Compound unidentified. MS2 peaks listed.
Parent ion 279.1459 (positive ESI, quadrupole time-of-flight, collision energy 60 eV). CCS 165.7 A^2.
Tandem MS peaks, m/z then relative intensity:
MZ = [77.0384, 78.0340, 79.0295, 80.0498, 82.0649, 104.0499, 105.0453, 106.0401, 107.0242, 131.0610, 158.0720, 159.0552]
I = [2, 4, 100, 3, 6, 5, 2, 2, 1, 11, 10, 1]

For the [M+H]+ case the neutral comes to 279.1459 - 1.0073 = 278.1386 Da.
Formula: C13H18N4O3, +2.6 ppm, RDBE 7 (one of 13 candidates at 10 ppm).
Which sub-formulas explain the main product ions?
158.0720 C9H8N3+, loss of C4H11NO3
82.0649 C5H8N+, loss of C8H11N3O3
80.0498 C5H6N+, loss of C8H13N3O3
79.0295 C4H3N2+, loss of C9H16N2O3
78.0340 C5H4N+, loss of C8H15N3O3
Annotated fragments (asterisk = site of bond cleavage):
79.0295 *c1cnccn1
Final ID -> CCN(CC(=O)O)C1CC(NC(=O)c2cnccn2)C1 | C13H18N4O3
